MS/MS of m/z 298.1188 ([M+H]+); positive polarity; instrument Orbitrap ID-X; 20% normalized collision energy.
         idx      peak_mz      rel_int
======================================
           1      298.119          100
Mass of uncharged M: 297.1113. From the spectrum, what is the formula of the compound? C16H15N3O3.
